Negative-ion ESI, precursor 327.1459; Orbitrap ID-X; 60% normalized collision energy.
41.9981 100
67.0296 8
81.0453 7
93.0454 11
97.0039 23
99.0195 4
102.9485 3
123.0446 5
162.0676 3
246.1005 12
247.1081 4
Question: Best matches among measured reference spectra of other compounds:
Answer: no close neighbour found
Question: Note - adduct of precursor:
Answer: [M-H]-
Question: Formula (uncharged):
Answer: C17H20N4O3
Question: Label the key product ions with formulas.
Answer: 246.1005 C13H14N2O3-, 97.0039 C3HN2O2-, 41.9981 CNO-
Question: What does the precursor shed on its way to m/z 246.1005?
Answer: C4H5N2
Question: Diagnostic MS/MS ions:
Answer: 41.9981 = cyanate
Question: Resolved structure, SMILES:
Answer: COc1cccc(CCCN2C(=O)NC(Cc3cnc[nH]3)C2=O)c1
